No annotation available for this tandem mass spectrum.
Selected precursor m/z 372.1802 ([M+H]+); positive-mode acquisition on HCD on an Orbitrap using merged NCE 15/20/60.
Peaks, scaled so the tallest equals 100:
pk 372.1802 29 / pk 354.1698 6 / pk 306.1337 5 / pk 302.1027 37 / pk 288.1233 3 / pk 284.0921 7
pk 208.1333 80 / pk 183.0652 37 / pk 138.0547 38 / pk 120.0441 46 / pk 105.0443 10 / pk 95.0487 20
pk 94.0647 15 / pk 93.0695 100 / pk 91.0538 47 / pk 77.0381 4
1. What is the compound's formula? C21H25NO5
2. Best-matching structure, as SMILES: CCCCCOC(=O)c1ccc(NC(=O)C2C3CC4OC(=O)C2C4C3)cc1
3. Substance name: pentyl 4-{[(2-oxohexahydro-2H-3,5-methanocyclopenta[b]furan-7-yl)carbonyl]amino}benzoate
